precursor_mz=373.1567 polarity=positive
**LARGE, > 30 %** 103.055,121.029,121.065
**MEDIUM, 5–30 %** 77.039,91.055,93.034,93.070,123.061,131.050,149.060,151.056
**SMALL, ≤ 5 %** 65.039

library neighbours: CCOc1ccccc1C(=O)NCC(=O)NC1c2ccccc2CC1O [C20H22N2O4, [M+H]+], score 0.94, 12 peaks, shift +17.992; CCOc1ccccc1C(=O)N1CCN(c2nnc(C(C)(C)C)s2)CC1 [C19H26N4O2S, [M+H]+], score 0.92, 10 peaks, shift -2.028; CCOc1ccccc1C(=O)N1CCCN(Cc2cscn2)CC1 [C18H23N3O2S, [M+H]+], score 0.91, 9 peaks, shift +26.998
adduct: [M+H]+
candidate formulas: C20H21FN2O4 (+2.4 ppm), C17H25FN2O4S (-6.7 ppm), C18H21ClN6O (+7.8 ppm), C13H26F2N4O2S2 (+7.8 ppm); 96 CHNOPSFCl formulas within 10 ppm
formula: C20H21FN2O4
fragments: 131.050 C9H7O+; 121.065 C8H9O+; 121.029 C7H5O2+; 103.055 C8H7+; 93.034 C6H5O+
diagnostic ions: 77.039 = phenyl
rdbe: 11
smiles: CCOc1ccccc1C(=O)NCC(=O)NC1CCOc2c(F)cccc21
instrument: Bruker timsTOF Pro 2
collision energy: 60 eV
ccs: 265.9
